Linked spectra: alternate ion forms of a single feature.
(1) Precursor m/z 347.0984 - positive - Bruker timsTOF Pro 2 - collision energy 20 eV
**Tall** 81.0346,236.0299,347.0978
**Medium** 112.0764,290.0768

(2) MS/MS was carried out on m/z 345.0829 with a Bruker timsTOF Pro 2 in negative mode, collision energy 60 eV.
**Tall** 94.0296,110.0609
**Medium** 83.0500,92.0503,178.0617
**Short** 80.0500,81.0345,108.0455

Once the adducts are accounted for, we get 346.0911 from 347.0984 as [M+H]+; 346.0902 from 345.0829 as [M-H]-.
Formula: C16H15FN4O2S
Fragments: from the [M+H]+ precursor, 236.0299 C10H7FN3OS+; 112.0764 C6H10NO+
Smiles: Fc1cccc(Cc2nnc(NC(=O)N(C)Cc3ccco3)s2)c1
